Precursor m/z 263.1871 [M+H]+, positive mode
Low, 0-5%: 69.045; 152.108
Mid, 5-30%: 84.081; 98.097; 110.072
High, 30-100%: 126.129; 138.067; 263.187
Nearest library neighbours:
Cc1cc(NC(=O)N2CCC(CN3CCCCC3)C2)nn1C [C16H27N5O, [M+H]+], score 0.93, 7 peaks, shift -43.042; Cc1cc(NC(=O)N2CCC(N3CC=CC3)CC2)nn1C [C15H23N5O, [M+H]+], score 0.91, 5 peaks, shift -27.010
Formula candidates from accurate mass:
C14H22N4O (+1.8 ppm), C11H23FN4O2 (-2.6 ppm), C14H30S2 (+3.5 ppm), C13H27ClN2O (-5.2 ppm), C13H26O5 (+6.9 ppm); 7 CHNOPSFCl formulas within 10 ppm
Molecular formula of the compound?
C14H22N4O
Give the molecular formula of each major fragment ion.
138.067 C6H8N3O+, 126.129 C8H16N+, 110.072 C5H8N3+, 98.097 C6H12N+, 84.081 C5H10N+, 69.045 C3H5N2+
Telltale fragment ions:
84.081 = tetrahydropyridinium (piperidine type)
Proposed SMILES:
Cc1cc(NC(=O)N2CCC3(CCC3)CC2)nn1C
Instrument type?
Bruker timsTOF Pro 2
Energy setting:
20/40/60 eV combined
CCS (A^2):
166.6
